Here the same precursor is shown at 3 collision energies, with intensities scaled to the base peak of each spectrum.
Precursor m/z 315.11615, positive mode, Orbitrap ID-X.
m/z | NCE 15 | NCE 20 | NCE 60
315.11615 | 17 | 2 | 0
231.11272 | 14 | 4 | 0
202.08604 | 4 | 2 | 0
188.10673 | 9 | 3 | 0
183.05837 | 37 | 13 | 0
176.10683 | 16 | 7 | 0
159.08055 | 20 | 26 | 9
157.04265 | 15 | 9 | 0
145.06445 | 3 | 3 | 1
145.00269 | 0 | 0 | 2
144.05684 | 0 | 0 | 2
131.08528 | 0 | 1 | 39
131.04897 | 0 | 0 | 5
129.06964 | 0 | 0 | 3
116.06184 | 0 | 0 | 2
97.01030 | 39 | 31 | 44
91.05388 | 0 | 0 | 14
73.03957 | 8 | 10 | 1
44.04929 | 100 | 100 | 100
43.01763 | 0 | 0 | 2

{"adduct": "[M+H]+", "formula": "C17H18N2O2S", "smiles": "CC(Cc1cc2ccccc2o1)NC(=O)NCc1cccs1"}
